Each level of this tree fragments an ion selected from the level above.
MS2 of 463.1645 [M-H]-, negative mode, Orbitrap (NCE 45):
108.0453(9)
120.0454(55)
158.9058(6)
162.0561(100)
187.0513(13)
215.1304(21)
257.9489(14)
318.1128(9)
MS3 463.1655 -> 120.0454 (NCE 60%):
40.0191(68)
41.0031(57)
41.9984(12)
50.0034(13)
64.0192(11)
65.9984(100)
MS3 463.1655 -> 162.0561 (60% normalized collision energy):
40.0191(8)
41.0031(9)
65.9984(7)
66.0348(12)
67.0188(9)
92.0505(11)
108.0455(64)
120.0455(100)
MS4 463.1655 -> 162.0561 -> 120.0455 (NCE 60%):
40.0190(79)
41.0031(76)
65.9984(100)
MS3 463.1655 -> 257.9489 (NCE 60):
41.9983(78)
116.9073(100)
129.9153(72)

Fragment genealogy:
C24H24ClN6O2- -(C17H18ClN5O)-> C7H6NO-
C24H24ClN6O2- -(C15H16ClN5)-> C9H8NO2- -(C2H2O)-> C7H6NO-
Question: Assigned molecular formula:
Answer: C24H25ClN6O2
Question: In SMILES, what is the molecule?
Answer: C=CC(=O)Nc1cccc(Oc2nc(Nc3ccc(N4CCN(C)CC4)cc3)ncc2Cl)c1
